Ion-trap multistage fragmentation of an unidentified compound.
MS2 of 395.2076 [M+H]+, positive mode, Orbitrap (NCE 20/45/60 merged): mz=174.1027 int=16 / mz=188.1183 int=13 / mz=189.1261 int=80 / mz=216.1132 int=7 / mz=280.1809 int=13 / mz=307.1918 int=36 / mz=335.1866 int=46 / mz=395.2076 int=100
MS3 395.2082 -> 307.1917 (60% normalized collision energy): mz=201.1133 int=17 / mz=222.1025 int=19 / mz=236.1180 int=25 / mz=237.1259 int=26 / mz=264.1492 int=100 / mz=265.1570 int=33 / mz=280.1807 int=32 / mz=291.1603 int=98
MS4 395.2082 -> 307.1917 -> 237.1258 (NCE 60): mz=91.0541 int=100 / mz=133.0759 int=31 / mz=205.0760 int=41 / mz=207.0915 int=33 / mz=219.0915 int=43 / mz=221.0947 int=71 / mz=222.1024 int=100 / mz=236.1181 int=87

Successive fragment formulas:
C22H27N4O3+ -(C3H4O3)-> C19H23N4+
{"formula": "C22H26N4O3", "name": "EiM08-20278", "smiles": "COC(=O)C(Cc1ccccc1)NC(=O)c1cc(C(C)C)nc2c1c(C)nn2C"}
